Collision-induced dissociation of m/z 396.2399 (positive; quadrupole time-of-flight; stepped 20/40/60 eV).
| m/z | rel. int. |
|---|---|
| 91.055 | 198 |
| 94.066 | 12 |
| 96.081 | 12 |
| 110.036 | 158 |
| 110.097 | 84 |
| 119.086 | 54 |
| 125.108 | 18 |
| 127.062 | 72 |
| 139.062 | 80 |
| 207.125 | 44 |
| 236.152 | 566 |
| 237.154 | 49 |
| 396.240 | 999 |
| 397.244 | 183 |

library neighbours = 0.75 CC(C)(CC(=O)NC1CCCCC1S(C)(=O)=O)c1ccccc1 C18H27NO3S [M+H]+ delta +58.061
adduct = [M+H]+
candidate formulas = C22H29N5O2 (+1.3 ppm), C17H29F4N5O (+4.6 ppm), C16H34ClN5O4 (+6.8 ppm), C19H33N5O2S (-7.3 ppm); 35 CHNOPSFCl formulas within 10 ppm
formula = C22H29N5O2
fragments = 236.152 C11H18N5O+, 207.125 C10H15N4O+, 139.062 C5H7N4O+, 127.062 C4H7N4O+, 119.086 C9H11+, 110.097 C7H12N+, 110.036 C4H4N3O+, 91.055 C7H7+
groups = amide, benzene ring, pyrrolidine
smiles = CCC(CC(=O)N1CCC2(CCN(C(=O)c3ncn(C)n3)C2)C1)c1ccccc1
